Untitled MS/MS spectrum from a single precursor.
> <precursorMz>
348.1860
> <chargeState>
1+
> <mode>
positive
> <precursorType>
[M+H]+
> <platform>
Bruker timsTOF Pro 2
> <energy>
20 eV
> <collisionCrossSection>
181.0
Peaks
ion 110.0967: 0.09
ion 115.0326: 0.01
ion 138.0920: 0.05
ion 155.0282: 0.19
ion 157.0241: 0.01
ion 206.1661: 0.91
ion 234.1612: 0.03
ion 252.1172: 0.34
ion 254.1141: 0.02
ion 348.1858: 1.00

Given [M+H]+, one obtains M = 348.1860 - 1.0073 = 347.1787 Da.
Formula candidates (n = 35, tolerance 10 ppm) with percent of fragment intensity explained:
C14H26FN5O2S -1.2 ppm, 100%
C17H25N5OS +2.1 ppm, 99%
C15H30N3O2PS -2.6 ppm, 100%
Rather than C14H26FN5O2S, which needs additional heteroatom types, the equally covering C17H25N5OS is selected (+2.1 ppm, RDBE 8).
Reading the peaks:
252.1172 C12H18N3OS+, loss of C5H8N2
234.1612 C13H20N3O+, loss of C4H6N2S
206.1661 C12H20N3+, loss of C5H6N2OS
155.0282 C6H7N2OS+, loss of C11H19N3
138.0920 C8H12NO+, loss of C9H14N4S
110.0967 C7H12N+, loss of C10H14N4OS
Substructures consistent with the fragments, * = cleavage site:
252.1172 *CC1CCCCN1CC(=O)N(C)c1nccs1
234.1612 *C(=O)CN1CCCCC1Cn1nc(C)cc1C
206.1661 *CN1CCCCC1Cn1nc(C)cc1C
155.0282 *CC(=O)N(C)c1nccs1
Structure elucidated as n1c(C)cc(C)n1CC1CCCCN1CC(=O)N(C)c1nccs1; its formula is C17H25N5OS.
